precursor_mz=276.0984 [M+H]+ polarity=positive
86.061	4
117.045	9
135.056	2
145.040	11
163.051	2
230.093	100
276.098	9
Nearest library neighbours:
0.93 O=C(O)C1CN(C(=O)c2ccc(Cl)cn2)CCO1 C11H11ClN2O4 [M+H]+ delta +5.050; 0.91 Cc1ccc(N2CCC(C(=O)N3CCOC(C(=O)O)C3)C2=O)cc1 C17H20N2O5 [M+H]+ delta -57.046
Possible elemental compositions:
C13H13N3O4 (+1.9 ppm), C8H13F4N3O3 (+6.6 ppm), C14H14FN3S (+6.8 ppm); 30 CHNOPSFCl formulas within 10 ppm
From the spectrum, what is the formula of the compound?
C13H13N3O4
Which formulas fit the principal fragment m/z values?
230.093 C12H12N3O2+; 145.040 C8H5N2O+; 117.045 C7H5N2+; 86.061 C4H8NO+
Elucidated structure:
Cc1nc(C(=O)N2CCOCC2C(=O)O)ccc1C#N
Which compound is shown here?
4-(5-cyano-6-methylpyridine-2-carbonyl)morpholine-3-carboxylic acid
Which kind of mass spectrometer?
Bruker timsTOF Pro 2
CE:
20 eV
CCS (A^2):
161.8
